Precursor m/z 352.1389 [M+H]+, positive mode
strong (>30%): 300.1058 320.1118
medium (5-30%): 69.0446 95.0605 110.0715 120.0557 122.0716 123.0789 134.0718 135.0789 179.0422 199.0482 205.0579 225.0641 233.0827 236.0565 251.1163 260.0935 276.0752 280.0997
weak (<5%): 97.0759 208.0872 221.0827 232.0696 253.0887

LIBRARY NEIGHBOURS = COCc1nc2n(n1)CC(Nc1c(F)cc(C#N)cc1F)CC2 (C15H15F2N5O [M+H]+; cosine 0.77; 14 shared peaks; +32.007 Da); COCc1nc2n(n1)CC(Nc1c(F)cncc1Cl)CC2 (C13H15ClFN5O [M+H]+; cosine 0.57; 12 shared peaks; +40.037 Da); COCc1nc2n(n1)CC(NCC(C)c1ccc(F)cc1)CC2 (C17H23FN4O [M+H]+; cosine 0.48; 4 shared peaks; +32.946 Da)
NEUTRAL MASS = 351.1307
CANDIDATE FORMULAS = C13H17F4N5O2 (-0.6 ppm), C9H23ClFN5O6 (-1.3 ppm), C8H23F2N7O2S2 (-1.8 ppm), C12H22ClN5O5 (+1.9 ppm), C16H16F3N5O (+2.6 ppm); 64 CHNOPSFCl formulas within 10 ppm
FORMULA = C16H16F3N5O
SMILES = COCc1nc2n(n1)CC(Nc1cc(C#N)ccc1C(F)(F)F)CC2
INSTRUMENT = Bruker timsTOF Pro 2
COLLISION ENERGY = 40 eV
CCS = 180.6
